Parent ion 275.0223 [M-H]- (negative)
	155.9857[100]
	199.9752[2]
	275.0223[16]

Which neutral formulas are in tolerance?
C9H7F3N4OS (+1.1 ppm), C7H10ClN6O2P (+1.6 ppm), C13H9ClN2O3 (-2.1 ppm), C10H12O7S (-2.9 ppm), C8H6F2N4O5 (-3.8 ppm); 21 CHNOPSFCl formulas within 5 ppm
Neutral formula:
C13H9ClN2O3
Which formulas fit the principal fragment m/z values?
155.9857 C6H3ClNO2-
Functional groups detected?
amide, nitro, benzene ring, aryl chloride
Write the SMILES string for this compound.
O=C(Nc1ccccc1)c1cc([N+](=O)[O-])ccc1Cl
Name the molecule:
2-Chloro-5-nitro-N-phenylbenzamide
MS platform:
Orbitrap ID-X
Which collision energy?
merged NCE 15/20/30/60
